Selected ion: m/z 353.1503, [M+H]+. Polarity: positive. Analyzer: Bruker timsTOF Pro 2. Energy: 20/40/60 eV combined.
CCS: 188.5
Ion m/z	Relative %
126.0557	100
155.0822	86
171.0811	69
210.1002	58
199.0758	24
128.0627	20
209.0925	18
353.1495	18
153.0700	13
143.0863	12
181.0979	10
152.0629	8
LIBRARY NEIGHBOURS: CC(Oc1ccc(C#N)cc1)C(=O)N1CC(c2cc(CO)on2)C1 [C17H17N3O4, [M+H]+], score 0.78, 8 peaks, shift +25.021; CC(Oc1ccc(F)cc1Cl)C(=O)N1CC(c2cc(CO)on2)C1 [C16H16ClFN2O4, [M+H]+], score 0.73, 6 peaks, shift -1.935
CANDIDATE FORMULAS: C13H26ClN4O3P (-0.2 ppm), C20H20N2O4 (+2.0 ppm), C17H27ClF2OS (-2.5 ppm), C15H21ClN6O2 (+4.5 ppm), C15H20F4N2O3 (+5.7 ppm); 72 CHNOPSFCl formulas within 10 ppm
FORMULA: C20H20N2O4
SMILES: CC(Oc1cccc2ccccc12)C(=O)N1CC(c2cc(CO)on2)C1
